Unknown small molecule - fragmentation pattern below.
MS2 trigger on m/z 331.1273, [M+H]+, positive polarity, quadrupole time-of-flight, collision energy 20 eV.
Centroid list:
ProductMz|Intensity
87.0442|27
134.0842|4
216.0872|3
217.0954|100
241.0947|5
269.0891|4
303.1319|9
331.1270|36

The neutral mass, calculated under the [M+H]+ assumption, is 331.1273 - 1.0073 = 330.1200 Da.
Formula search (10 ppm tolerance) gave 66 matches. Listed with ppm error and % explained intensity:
C15H17F3N2O3 +2.7 ppm, 100%
C13H14N8O3 +3.4 ppm, 100%
C17H18N2O5 -4.7 ppm, 100%
Tied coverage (C15H17F3N2O3 / C13H14N8O3). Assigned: C15H17F3N2O3 | +2.7 ppm | RDBE 7
Fragment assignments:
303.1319 C14H18F3N2O2+, loss of carbon monoxide (CO)
241.0947 C12H12F3N2+, loss of C3H6O3
217.0954 C10H12F3N2+, loss of C5H6O3
134.0842 C8H10N2+, loss of C7H8F3O3
87.0442 C4H7O2+, loss of C11H11F3N2O
Give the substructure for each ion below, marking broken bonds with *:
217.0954 *N1CCN(CC(F)(F)F)c2ccccc21
134.0842 *N1CCN(*)c2ccccc21
87.0442 *C1COCCO1
Structure: O=C(C1COCCO1)N1CCN(CC(F)(F)F)c2ccccc21 (C15H17F3N2O3).
